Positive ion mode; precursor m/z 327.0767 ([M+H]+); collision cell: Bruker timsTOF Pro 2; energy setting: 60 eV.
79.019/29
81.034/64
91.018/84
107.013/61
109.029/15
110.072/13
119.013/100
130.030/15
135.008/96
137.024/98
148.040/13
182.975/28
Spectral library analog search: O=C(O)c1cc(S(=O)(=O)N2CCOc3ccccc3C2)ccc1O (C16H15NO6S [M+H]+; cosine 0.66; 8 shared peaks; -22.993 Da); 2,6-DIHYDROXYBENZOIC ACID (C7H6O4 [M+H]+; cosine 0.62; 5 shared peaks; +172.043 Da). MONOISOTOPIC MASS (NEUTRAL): 326.0685. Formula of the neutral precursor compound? C12H14N4O5S. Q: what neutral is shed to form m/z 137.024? C5H10N4O2S. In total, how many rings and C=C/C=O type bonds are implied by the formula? 8. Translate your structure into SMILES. O=C(O)c1cc(S(=O)(=O)NCCCn2cncn2)ccc1O.
